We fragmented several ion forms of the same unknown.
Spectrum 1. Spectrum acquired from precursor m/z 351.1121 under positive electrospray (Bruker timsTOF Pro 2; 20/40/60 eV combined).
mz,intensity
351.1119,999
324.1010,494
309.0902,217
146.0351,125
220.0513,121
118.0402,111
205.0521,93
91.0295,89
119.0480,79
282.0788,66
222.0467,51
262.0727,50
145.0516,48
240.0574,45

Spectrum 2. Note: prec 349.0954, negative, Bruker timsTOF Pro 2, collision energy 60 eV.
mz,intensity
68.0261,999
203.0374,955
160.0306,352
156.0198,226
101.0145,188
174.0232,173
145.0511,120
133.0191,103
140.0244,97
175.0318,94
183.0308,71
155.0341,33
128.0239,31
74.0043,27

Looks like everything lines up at 350.1048 from 351.1121 as [M+H]+, 350.1027 from 349.0954 as [M-H]- neutral.
Q: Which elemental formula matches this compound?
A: C16H11FN8O
Q: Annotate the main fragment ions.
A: from the [M+H]+ precursor, 282.0788 C14H9FN5O+; 262.0727 C14H8N5O+; 205.0521 C9H6FN4O+; 91.0295 C5H3N2+
Q: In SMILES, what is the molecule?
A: O=C(Nc1ccc(F)c(-c2nc[nH]n2)c1)c1ccnc(-n2cncn2)c1
Q: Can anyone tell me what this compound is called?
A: N-[4-fluoro-3-(1H-1,2,4-triazol-3-yl)phenyl]-2-(1H-1,2,4-triazol-1-yl)pyridine-4-carboxamide
